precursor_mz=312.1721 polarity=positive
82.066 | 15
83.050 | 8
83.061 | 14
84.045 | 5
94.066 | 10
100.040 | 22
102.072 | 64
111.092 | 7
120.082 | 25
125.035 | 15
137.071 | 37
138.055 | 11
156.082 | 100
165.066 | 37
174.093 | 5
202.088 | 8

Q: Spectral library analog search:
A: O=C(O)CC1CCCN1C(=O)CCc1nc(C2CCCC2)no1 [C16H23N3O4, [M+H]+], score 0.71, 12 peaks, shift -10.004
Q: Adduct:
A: [M+H]+
Q: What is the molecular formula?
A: C15H22FN3O3
Q: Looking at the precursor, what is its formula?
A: C15H23FN3O3+
Q: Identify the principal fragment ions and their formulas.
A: 165.066 C8H9N2O2+, 156.082 C8H11FNO+, 137.071 C7H9N2O+, 120.082 C5H11FNO+, 102.072 C5H9FN+
Q: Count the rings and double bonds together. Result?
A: 6
Q: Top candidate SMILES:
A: C(Cc1nc(C2CCCC2)no1)C(=O)N1CC(F)CC1CO
Q: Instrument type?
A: Bruker timsTOF Pro 2
Q: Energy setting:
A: 40 eV
Q: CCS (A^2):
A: 175.6
